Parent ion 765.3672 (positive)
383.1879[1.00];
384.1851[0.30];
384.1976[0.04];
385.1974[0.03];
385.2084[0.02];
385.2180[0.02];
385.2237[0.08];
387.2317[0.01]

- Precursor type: [2M+H]+
- Neutral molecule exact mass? 382.1794
- Provide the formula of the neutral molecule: C24H22N4O
- MS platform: Bruker timsTOF Pro 2
- CE: 20 eV
- Collision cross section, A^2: 272.3
